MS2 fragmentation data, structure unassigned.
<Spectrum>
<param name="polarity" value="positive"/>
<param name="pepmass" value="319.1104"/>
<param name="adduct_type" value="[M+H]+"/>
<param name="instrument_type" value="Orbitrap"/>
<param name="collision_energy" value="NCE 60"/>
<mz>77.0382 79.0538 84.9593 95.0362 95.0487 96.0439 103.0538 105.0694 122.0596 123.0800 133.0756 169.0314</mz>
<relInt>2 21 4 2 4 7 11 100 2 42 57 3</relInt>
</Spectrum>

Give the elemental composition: C16H18N2O3S. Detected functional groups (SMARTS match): sulfonamide, benzene ring, pyridine. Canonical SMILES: Cc1ccc(S(=O)(=O)N2CC(Oc3cccnc3)C2)cc1C. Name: 3-{[1-(3,4-dimethylbenzenesulfonyl)azetidin-3-yl]oxy}pyridine.
